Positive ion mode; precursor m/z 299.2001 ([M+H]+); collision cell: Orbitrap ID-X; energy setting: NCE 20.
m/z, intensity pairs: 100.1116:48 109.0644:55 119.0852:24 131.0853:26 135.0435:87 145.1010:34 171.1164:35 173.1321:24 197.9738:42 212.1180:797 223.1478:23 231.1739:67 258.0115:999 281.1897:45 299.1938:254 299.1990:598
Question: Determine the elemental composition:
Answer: C20H26O2
Question: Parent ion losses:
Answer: H2O (water) to 281.1897
Question: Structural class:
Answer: Lipids and lipid-like molecules > Steroids and steroid derivatives > Estrane steroids
Question: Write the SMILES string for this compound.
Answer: C#CC1(O)CCC2C3CCC4=CC(=O)CCC4C3CCC21C
Question: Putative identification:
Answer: norethindrone
